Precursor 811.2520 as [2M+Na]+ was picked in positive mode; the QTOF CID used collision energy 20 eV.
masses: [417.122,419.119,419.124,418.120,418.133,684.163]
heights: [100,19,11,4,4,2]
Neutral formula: C20H19ClN6O.
